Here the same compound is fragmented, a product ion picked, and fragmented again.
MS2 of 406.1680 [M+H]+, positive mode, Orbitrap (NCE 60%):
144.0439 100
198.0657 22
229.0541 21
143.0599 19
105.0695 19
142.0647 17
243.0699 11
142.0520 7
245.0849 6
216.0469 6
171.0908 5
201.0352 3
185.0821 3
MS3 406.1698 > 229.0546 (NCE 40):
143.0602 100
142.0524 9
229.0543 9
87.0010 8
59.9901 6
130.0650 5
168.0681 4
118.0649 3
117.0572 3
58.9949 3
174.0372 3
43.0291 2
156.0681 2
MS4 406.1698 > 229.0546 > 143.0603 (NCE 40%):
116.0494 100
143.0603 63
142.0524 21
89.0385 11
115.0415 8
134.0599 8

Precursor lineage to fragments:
C22H24N5OS+ -(C11H15NO)-> C11H9N4S+
Q: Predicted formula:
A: C22H23N5OS
Q: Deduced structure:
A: c1cccc2[nH]cc(-c3nnc(SCC(=O)NCCc4ccccc4)n3CC)c12
